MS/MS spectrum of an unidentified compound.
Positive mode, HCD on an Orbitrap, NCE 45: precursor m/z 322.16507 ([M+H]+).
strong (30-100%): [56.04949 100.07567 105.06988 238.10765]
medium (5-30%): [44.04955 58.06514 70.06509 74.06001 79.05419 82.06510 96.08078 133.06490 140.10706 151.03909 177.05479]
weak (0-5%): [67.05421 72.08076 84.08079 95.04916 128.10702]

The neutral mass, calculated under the [M+H]+ assumption, is 322.16507 - 1.0073 = 321.1578 Da.
At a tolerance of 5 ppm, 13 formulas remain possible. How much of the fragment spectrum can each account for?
C17H23NO5 +0.5 ppm, 100%
C15H25F2NO2S +1.2 ppm, 97%
C10H23N7O3S -1.6 ppm, 85%
In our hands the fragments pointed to C17H23NO5: +0.5 ppm, RDBE 7.
Reading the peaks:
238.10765 C12H16NO4+, loss of C5H8O
177.05479 C10H9O3+, loss of C7H15NO2
151.03909 C8H7O3+, loss of C9H17NO2
133.06490 C9H9O+, loss of C8H15NO4
105.06988 C8H9+, loss of C9H15NO5
100.07567 C5H10NO+, loss of C12H14O4; methylene-morpholinium
82.06510 C5H8N+, loss of C12H16O5
74.06001 C3H8NO+, loss of C14H16O4
56.04949 C3H6N+, loss of C14H18O5
Confirmed: O=C(O)c1ccc(OCC(O)CN2CCOCC23CCC3)cc1 (C17H23NO5).
